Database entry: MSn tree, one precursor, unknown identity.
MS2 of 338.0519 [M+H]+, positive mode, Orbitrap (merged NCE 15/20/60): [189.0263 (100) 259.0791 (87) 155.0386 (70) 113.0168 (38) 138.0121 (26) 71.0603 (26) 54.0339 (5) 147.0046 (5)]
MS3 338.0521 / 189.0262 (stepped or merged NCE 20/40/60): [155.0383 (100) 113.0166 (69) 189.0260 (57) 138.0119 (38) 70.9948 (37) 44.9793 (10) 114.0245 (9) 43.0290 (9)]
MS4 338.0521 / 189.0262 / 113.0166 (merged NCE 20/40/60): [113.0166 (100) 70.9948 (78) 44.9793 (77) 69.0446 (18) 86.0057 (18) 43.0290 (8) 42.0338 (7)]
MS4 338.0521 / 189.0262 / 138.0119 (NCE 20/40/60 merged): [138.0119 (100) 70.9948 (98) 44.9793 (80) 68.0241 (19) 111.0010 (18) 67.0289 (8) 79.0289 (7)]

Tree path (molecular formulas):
C8H16N7O2S3+, minus C3H7N3O2S gives C5H9N4S2+, minus CH4N2S gives C4H5N2S+
C8H16N7O2S3+, minus C3H7N3O2S gives C5H9N4S2+, minus H5NS gives C5H4N3S+
Formula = C8H15N7O2S3
Smiles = NC(N)=Nc1nc(CSCCC(N)=NS(N)(=O)=O)cs1
Name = famotidine
